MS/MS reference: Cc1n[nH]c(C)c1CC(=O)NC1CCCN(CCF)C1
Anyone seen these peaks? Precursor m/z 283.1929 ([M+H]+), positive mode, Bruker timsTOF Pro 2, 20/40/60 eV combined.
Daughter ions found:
74.0401  29; 84.0808  33; 102.0718  256; 109.0768  312; 110.0972  48; 130.1033  1000; 220.1445  62; 283.1930  930
CCS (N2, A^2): 167.4
